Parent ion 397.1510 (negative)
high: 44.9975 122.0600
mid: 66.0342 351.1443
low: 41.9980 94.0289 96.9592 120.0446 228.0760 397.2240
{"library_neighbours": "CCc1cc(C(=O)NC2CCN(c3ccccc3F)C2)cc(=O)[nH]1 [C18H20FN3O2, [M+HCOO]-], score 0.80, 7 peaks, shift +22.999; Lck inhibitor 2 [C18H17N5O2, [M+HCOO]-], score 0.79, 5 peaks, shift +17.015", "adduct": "[M+HCOO]-", "neutral_mass": "352.1535", "candidate_formulas": "C14H21ClN8O (+0.3 ppm), C19H20N4O3 (-2.1 ppm), C18H28Cl2F2 (-2.3 ppm), C10H22FN8O3P (-2.4 ppm); 31 CHNOPSFCl formulas within 5 ppm", "formula": "C19H20N4O3", "diagnostic_ions": "41.9980 = cyanate", "rdbe": "12", "groups": "amide, alcohol, benzene ring, pyrazole", "smiles": "O=C(NCC(O)c1ccc(-n2cccn2)cc1)c1noc2c1CCCC2", "instrument": "Orbitrap ID-X", "collision_energy": "stepped or merged NCE 15/20/60"}
